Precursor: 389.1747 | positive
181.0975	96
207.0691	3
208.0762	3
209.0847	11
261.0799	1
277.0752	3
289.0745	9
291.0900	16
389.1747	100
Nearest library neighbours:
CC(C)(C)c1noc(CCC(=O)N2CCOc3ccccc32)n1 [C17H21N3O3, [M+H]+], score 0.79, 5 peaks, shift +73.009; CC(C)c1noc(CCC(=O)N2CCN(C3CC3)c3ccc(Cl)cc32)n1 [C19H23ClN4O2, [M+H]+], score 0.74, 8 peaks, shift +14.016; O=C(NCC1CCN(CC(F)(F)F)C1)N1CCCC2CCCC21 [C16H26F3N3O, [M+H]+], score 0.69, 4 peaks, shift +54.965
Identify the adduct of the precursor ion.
[M+H]+
Which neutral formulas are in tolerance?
C13H25ClN10S (+0.3 ppm), C20H25ClN4O2 (+2.1 ppm), C20H33ClOS2 (+3.3 ppm), C19H26F2O6 (-6.0 ppm); 107 CHNOPSFCl formulas within 10 ppm
Q: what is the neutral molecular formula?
C20H25ClN4O2
Write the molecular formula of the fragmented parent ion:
C20H26ClN4O2+
Write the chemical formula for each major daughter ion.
291.0900 C15H16ClN2O2+; 209.0847 C11H14ClN2+; 181.0975 C9H13N2O2+
Substructures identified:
amide; aniline nitrogen; benzene ring; aryl chloride
Inferred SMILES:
CC(C)(C)c1noc(CCC(=O)N2CCN(C3CC3)c3ccc(Cl)cc32)n1
MS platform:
Bruker timsTOF Pro 2
Which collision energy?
20 eV
CCS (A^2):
200.3
